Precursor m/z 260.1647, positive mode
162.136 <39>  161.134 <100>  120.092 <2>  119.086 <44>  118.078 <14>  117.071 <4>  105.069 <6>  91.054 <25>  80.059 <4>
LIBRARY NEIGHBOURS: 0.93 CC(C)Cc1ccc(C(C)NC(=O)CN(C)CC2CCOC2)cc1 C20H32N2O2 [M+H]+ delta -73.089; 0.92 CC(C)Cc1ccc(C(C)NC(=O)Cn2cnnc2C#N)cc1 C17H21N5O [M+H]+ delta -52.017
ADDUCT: [M+H-NH3]+
FORMULA: C16H24N2O2
FRAGMENTS: 161.134 C12H17+; 119.086 C9H11+; 91.054 C7H7+
SMILES: CC(C)Cc1ccc(C(C)C(=O)NC(C)C(N)=O)cc1
INSTRUMENT: Bruker timsTOF Pro 2
COLLISION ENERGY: 40 eV
CCS: 166.5
